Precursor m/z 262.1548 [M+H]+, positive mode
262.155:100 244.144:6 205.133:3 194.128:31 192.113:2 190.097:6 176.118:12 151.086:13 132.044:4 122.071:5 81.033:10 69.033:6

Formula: C14H19N3O2
Fragments: 194.128 C10H16N3O+; 176.118 C10H14N3+; 151.086 C8H11N2O+
Rdbe: 7
Smiles: O=C(Nc1cccnc1N1CCC(O)CC1)C1CC1
Instrument: Orbitrap ID-X
Collision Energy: NCE 20%
